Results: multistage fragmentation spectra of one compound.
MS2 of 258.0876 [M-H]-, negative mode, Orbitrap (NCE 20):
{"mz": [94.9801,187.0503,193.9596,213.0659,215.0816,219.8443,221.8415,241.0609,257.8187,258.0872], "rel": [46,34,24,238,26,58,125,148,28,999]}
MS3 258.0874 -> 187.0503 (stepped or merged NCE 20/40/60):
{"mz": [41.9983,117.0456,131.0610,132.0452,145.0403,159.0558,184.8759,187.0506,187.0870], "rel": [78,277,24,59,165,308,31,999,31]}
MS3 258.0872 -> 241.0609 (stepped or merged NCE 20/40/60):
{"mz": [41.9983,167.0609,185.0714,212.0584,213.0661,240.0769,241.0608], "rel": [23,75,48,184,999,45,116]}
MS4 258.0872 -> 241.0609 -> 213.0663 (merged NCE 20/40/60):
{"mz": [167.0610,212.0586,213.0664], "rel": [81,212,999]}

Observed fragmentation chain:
C13H12N3O3- -(C3H5NO)-> C10H7N2O2-
C13H12N3O3- -(H3N)-> C13H9N2O3- -(CO)-> C12H9N2O2-
{"formula": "C13H13N3O3", "class": "Organoheterocyclic compounds > Isoindoles and derivatives > Isoindolines", "smiles": "Nc1cccc2c1CN(C1CCC(=O)NC1=O)C2=O", "name": "Lenalidomide"}
